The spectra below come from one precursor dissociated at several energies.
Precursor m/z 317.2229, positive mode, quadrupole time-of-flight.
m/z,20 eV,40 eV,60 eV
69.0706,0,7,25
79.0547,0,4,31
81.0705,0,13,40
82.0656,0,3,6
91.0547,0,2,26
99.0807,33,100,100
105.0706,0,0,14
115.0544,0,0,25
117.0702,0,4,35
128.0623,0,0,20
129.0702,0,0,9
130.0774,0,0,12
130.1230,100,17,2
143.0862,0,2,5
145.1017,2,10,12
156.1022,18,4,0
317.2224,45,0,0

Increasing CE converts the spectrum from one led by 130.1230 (C7H16NO+) to one led by 99.0807 (C6H11O+).
1. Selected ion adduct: [M+H]+
2. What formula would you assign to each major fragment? 156.1022 C8H14NO2+; 145.1017 C11H13+; 130.1230 C7H16NO+; 130.0774 C10H10+; 128.0623 C10H8+; 117.0702 C9H9+; 115.0544 C9H7+; 105.0706 C8H9+
3. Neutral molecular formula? C19H28N2O2
4. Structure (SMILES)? CN(CC1CCOCC1)C(=O)NCCC1Cc2ccccc2C1
5. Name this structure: 3-[2-(2,3-dihydro-1H-inden-2-yl)ethyl]-1-methyl-1-[(oxan-4-yl)methyl]urea
